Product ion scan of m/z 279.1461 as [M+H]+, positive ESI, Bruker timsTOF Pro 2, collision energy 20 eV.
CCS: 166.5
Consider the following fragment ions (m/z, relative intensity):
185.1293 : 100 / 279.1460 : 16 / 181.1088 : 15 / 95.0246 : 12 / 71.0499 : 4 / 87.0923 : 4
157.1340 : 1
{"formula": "C13H18N4O3", "smiles": "O=C(c1cn[nH]c1)N1CCN(C(=O)C2CCCO2)CC1"}
